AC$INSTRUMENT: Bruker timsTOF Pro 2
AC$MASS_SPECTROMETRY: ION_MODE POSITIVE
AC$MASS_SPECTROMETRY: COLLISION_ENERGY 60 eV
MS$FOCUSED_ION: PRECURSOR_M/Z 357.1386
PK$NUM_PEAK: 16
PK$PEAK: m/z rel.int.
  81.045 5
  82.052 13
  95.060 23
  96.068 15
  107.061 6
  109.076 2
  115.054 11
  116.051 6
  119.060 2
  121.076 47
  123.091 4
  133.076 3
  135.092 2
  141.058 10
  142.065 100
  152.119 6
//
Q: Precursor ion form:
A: [M+H]+
Q: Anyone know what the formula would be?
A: C18H20N4O2S
Q: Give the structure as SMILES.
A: c1cn2c(n1)CCC(CNS(=O)(=O)Cc1cccc3cccnc13)C2
